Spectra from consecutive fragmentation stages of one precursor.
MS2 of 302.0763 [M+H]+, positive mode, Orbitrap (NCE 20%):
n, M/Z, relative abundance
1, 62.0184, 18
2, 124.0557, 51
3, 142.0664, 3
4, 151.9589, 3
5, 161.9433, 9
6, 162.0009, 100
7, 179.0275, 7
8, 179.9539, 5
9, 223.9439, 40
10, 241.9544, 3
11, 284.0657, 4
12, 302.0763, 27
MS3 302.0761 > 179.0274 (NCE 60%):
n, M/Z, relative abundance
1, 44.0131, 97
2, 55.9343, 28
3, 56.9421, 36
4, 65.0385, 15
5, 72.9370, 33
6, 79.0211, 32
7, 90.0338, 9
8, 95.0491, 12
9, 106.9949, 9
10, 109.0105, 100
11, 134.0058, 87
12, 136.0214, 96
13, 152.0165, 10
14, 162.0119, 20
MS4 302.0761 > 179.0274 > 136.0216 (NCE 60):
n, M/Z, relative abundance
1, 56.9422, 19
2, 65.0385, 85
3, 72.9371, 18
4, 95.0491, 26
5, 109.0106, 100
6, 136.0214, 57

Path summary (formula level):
C15H13FN3OS+ -(C7H6FN)-> C8H7N2OS+ -(CHNO)-> C7H6NS+
FORMULA: C15H12FN3OS
SMILES: CC(NC(=O)c1ccc2ncsc2c1)c1ncccc1F
